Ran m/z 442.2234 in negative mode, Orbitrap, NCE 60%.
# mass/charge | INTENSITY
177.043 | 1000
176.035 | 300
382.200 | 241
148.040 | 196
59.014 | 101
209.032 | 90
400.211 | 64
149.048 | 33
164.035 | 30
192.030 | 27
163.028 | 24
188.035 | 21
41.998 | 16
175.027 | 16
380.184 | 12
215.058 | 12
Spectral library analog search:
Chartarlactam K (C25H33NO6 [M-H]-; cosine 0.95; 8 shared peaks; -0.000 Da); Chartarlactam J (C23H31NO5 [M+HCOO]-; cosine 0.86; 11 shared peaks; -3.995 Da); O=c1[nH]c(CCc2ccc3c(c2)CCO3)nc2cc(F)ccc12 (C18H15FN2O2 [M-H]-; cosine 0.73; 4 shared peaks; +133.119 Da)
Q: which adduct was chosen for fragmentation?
[M-H]-
Neutral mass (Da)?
443.2308
Neutral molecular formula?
C25H33NO6
In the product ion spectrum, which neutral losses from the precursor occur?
C2H4O2 (acetic acid) to 382.200
Identify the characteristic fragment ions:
59.014 = acetate or sugar cross-ring ion
What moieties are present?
ester, lactam, phenol, alcohol, benzene ring
Propose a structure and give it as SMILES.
CC(=O)OC1CC2(C)C(CCC(C)C23Cc2c(O)cc4c(c2O3)CNC4=O)C(C)(C)C1O
Give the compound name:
Stachyin A
